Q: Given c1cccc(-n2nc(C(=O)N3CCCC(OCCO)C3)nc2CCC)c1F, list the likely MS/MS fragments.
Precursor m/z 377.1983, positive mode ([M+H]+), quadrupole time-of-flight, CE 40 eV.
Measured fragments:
LOW [≤ 5 %]: 250.099,206.109,163.031,110.061
MID [5–30 %]: 315.163,135.036
HIGH [> 30 %]: 232.089
CCS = 186.8
